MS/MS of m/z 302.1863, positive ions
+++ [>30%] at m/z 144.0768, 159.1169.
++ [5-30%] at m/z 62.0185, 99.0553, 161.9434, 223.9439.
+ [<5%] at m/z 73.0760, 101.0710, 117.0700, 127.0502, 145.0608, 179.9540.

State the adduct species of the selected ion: [M+H]+. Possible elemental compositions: C17H23N3O2 (0.0 ppm), C8H25FN7O2P (-0.4 ppm), C9H25ClFN7O (-1.0 ppm), C12H24ClN7 (+2.8 ppm); 9 CHNOPSFCl formulas within 5 ppm. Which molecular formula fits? C17H23N3O2. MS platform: Orbitrap ID-X. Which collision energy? 20% (normalized).
